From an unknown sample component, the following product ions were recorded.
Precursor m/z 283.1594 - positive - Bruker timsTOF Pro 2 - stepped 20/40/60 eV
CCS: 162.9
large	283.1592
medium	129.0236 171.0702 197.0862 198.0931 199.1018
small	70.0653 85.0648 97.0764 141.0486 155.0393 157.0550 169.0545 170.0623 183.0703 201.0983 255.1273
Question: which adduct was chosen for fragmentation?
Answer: [M+H]+
Question: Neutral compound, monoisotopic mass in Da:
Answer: 282.1514
Question: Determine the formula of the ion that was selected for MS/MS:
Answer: C13H23N4OS+
Question: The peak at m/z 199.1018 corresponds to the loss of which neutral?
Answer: C5H8O
Question: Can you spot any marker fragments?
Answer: 70.0653 = pyrrolinium (proline/pyrrolidine immonium)
Question: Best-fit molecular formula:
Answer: C13H22N4OS
Question: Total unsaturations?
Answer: 5
Question: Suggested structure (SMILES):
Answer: CCSc1nnc(N2CCCC2)n1CC1CCCO1
